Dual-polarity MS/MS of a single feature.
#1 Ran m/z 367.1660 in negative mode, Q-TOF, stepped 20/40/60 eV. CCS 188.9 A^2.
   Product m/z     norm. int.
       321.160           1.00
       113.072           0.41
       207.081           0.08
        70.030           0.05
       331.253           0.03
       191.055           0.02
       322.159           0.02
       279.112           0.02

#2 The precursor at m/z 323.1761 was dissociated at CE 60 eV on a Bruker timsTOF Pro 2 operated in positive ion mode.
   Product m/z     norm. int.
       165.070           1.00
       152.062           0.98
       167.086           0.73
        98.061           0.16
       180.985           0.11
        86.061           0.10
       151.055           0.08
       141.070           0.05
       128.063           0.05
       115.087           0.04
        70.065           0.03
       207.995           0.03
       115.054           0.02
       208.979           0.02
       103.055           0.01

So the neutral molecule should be 322.1678 from 367.1660 as [M+HCOO]-, 322.1688 from 323.1761 as [M+H]+.
1. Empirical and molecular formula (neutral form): C20H22N2O2
2. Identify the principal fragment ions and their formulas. from the [M+HCOO]- precursor, 321.160 C20H21N2O2-; 207.081 C15H11O-; 113.072 C5H9N2O-; 70.030 C3H4NO-
3. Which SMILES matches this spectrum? NC(=O)C1CCN(C(=O)CC(c2ccccc2)c2ccccc2)C1
